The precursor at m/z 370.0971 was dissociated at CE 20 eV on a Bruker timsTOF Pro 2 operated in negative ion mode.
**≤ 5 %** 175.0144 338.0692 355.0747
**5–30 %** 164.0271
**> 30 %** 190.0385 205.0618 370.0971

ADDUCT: [M-H]-
NEUTRAL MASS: 371.1037
FORMULA: C19H18ClN3O3
GROUPS: amide; methoxy; benzene ring; indole; aryl chloride
SMILES: O=C(C)Nc1ccc(OC)c(NC(=O)c2c(Cl)c3ccccc3n2C)c1
